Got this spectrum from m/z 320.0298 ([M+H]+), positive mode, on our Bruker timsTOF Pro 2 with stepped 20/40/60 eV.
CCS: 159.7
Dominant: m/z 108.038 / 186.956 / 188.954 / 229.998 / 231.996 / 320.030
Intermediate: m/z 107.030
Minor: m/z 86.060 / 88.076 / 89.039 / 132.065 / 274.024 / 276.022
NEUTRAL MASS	319.0219
FORMULA	C12H15BrFNO3
FRAGMENTS	229.998 C9H10BrFN+; 186.956 C7H5BrF+; 108.038 C7H5F+; 107.030 C7H4F+
SMILES	CN(Cc1cc(Br)ccc1F)CC(C)(O)C(=O)O
NAME	3-{[(5-bromo-2-fluorophenyl)methyl](methyl)amino}-2-hydroxy-2-methylpropanoic acid
